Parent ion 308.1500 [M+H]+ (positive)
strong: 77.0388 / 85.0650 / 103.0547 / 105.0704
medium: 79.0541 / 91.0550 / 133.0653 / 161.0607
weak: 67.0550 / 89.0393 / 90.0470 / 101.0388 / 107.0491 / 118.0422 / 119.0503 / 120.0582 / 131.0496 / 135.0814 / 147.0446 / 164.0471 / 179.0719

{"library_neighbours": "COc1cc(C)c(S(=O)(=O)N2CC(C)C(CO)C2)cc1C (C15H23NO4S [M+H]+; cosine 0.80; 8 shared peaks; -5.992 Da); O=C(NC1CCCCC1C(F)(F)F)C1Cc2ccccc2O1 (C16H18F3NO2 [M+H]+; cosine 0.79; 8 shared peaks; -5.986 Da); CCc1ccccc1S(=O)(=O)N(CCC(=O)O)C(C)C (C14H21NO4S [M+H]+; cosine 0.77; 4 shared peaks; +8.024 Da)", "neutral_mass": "307.1420", "candidate_formulas": "C16H21NO5 (+2.4 ppm), C9H19ClFN9 (-2.8 ppm), C11H22ClF4N3 (-3.6 ppm), C15H22N3O2P (-7.3 ppm), C9H21F4N5S (-8.6 ppm); 23 CHNOPSFCl formulas within 10 ppm", "formula": "C16H21NO5", "precursor_ion": "C16H22NO5+", "diagnostic_ions": "91.0550 = benzyl/tropylium, 77.0388 = phenyl", "smiles": "C(=O)(O)c1ccc(CCNC(=O)C2(C)CCCO2)c(OC)c1", "instrument": "Bruker timsTOF Pro 2", "collision_energy": "60 eV", "ccs": "171.6"}
